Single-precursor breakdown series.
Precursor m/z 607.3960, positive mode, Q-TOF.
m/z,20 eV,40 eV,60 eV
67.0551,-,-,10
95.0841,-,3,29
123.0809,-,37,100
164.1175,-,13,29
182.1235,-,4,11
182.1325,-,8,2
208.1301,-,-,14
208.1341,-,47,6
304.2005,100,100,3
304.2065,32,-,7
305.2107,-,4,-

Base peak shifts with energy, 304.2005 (C17H26N3O2+) first, then 123.0809 (C8H11O+) at the top of the ramp.
Q: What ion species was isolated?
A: [2M+H]+
Q: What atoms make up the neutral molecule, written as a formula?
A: C17H25N3O2
Q: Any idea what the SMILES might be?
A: Cc1c(C2OCCC2NC(=O)C2=CCCCCC2)cnn1C
